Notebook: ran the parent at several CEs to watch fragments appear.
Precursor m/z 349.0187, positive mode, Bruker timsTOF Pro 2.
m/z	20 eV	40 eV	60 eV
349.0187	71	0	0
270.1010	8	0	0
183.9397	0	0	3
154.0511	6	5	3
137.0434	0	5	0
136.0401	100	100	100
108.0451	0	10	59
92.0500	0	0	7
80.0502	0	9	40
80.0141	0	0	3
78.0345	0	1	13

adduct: [M+H]+
formula: C15H13BrN2O3
smiles: O=C(c1coc(C2CC2)n1)N1CCOc2c(Br)cccc21
name: 8-bromo-4-(2-cyclopropyl-1,3-oxazole-4-carbonyl)-3,4-dihydro-2H-1,4-benzoxazine
